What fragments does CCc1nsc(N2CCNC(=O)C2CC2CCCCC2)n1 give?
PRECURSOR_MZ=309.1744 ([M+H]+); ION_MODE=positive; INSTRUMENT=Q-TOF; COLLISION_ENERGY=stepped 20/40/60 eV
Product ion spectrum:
309.176 (100), 281.180 (75), 264.154 (2), 180.139 (2), 156.060 (81), 152.144 (16), 130.044 (6), 127.033 (3), 102.025 (3), 101.017 (10), 98.061 (2), 88.023 (5), 83.086 (3), 74.007 (5)
